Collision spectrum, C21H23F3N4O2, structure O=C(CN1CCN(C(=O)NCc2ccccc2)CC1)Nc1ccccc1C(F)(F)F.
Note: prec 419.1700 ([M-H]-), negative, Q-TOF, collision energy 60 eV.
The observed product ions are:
120.026,4 <C7H3FN-> / 140.032,8 <C7H4F2N-> / 156.033,7 / 160.038,100 <C7H5F3N-> / 169.040,3 / 171.056,4 <C10H7N2O-> / 186.017,5 <C8H3F3NO-> / 188.032,5 / 200.033,25 <C9H5F3NO-> / 286.117,46 <C13H15F3N3O->
Collision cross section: 199.2
